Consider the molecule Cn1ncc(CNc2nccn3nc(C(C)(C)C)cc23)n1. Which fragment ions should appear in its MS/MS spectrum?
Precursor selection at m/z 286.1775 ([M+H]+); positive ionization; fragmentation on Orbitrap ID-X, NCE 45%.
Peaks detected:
BEGIN PEAKS
96.055[100] C4H6N3+
69.045[8]
203.129[5] C11H15N4+
114.066[5]
END PEAKS
